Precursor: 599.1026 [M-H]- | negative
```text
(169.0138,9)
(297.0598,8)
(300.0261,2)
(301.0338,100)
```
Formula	C28H24O15
Fragments	301.0338 C15H9O7-, 297.0598 C13H13O8-, 169.0138 C7H5O5-
Diagnostic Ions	169.0138 = gallate
Rdbe	17
Smiles	C1(O)C(C)OC(Oc2c(-c3ccc(O)c(O)c3)oc3cc(O)cc(O)c3c2=O)C(O)C1OC(=O)c1cc(O)c(O)c(O)c1
Name	3''-Galloylquercitrin
Instrument	Orbitrap ID-X
Collision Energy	NCE 30%
